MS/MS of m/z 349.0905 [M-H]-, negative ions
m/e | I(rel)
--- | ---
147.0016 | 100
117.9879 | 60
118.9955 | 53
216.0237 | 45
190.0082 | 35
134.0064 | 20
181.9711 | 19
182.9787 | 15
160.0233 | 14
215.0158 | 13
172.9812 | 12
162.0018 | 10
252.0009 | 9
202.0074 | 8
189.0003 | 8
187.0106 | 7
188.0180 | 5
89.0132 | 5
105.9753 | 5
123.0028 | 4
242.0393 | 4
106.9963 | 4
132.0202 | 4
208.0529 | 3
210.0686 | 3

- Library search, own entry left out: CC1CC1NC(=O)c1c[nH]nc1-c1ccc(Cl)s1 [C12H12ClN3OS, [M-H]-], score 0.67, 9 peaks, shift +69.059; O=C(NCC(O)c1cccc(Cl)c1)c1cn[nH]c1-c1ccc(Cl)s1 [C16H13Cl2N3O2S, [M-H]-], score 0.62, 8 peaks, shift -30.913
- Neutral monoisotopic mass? 350.0968
- Molecular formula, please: C16H19ClN4OS
- Main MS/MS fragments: 216.0237 C10H6N3OS-; 190.0082 C8H4N3OS-; 147.0016 C7H3N2S-
- Moieties: amide; tertiary amine; pyrrolidine; thiophene; pyrazole; aryl chloride
- Can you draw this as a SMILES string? CC1CC(NC(=O)c2c[nH]nc2-c2ccc(Cl)s2)CN1C1CC1
- MS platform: Bruker timsTOF Pro 2
- Energy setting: 60 eV
- Collision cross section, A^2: 189.1
